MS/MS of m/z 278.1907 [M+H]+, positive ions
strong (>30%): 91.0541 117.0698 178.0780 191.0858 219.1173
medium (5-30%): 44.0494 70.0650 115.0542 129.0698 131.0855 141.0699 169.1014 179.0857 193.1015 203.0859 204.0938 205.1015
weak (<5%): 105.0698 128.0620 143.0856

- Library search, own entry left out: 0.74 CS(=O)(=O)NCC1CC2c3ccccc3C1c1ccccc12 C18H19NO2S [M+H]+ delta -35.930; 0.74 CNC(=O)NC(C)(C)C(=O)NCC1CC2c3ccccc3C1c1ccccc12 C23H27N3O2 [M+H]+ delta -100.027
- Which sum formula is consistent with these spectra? C20H23N
- Assign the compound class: Benzenoids / Anthracenes
- Name: maprotiline
- Annotated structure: CNCCCC12CCC(c3ccccc31)c1ccccc12
- MS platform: Orbitrap ID-X
- Collision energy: NCE 60
